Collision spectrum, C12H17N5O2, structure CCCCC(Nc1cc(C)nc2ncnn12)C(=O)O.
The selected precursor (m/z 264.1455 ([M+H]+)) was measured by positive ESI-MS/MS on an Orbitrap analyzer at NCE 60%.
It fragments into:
41.0386 (4)[C3H5+] 67.0290 (19) 69.0698 (7)[C5H9+] 108.0555 (22) 109.0508 (100) 126.0661 (5) 134.0586 (4)[C6H6N4+] 135.0664 (19)[C6H7N4+] 148.0742 (13) 150.0774 (38)[C6H8N5+] 162.0774 (40)[C7H8N5+] 172.0743 (5)[C9H8N4+] 174.0773 (3)[C8H8N5+] 176.0932 (11)[C8H10N5+] 188.0931 (3)[C9H10N5+] 218.1402 (16)[C11H16N5+]
